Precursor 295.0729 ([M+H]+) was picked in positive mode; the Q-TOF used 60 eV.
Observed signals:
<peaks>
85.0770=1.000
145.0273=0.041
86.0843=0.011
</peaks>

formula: C11H13F3N2O2S
name: 1-[4-(trifluoromethyl)benzenesulfonyl]piperazine
smiles: O=S(=O)(c1ccc(C(F)(F)F)cc1)N1CCNCC1
